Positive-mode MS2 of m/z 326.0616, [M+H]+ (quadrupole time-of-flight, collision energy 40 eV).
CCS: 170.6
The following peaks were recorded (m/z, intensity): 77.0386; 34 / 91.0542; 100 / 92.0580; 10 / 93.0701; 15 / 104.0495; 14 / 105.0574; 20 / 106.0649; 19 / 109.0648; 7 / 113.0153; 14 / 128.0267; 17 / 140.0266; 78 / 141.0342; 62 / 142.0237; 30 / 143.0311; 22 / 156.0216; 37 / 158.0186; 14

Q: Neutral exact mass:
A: 325.0539
Q: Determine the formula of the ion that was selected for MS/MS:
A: C15H17ClNO3S+
Q: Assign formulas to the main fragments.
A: 140.0266 C7H7ClN+, 128.0267 C6H7ClN+, 113.0153 C6H6Cl+, 106.0649 C7H8N+, 105.0574 C7H7N+, 93.0701 C7H9+, 91.0542 C7H7+, 77.0386 C6H5+
Q: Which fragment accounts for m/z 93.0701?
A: C7H9+
Q: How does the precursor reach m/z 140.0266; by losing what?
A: C8H10O3S
Q: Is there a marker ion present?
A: 77.0386 = phenyl
Q: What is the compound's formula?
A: C15H16ClNO3S
Q: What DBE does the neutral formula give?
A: 8
Q: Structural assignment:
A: O=S(=O)(Nc1cccc(Cl)c1C)c1cc(C)ccc1OC
Q: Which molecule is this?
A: N-(3-chloro-2-methylphenyl)-2-methoxy-5-methylbenzene-1-sulfonamide
